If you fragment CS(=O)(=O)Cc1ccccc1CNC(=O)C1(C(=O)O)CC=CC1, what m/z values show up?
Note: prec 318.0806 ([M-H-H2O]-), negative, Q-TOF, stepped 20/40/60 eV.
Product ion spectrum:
below 5%:
104.0624 [C8H8-] 121.0654 171.0475 [C8H11O2S-]
5-30%:
63.9623 [O2S-] 64.9705 [HO2S-] 78.9731 79.9810 120.0821 [C8H10N-] 168.0249 [C8H8O2S-] 169.0325 [C8H9O2S-] 183.0359 [C8H9NO2S-]
above 30% of base peak:
170.0282 184.0440 [C8H10NO2S-] 274.0913 [C15H16NO2S-] 318.0818 [C16H16NO4S-]
CCS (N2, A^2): 172.3
